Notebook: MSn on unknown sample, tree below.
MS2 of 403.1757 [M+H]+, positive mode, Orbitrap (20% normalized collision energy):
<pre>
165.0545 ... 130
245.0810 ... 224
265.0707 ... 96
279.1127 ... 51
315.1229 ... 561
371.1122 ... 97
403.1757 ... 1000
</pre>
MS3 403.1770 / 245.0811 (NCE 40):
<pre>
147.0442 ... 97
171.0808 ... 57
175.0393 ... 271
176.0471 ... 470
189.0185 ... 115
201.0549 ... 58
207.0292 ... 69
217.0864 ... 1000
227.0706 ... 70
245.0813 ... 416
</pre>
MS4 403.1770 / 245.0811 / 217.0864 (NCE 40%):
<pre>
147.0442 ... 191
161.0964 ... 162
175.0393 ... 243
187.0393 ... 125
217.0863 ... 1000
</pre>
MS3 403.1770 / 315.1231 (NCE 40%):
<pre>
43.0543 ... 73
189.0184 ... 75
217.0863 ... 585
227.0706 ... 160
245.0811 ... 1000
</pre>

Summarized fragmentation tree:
C22H27O7+, minus C8H14O3 gives C14H13O4+, minus CO gives C13H13O3+
C22H27O7+, minus C4H8O2 gives C18H19O5+
{"formula": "C22H26O7", "class": "Coumarins and derivatives / Furanocoumarins", "smiles": "o1c(=O)ccc2cc3c(cc12)OC(C(C)(C)OC(=O)C(C)C)C3OC(=O)C(C)C"}
